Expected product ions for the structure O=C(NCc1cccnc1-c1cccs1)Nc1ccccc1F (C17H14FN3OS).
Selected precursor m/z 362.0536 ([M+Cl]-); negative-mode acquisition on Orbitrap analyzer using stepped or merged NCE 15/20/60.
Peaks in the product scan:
30-100% | 110.0404 215.0273 326.0760 [C17H13FN3OS-] 362.0521
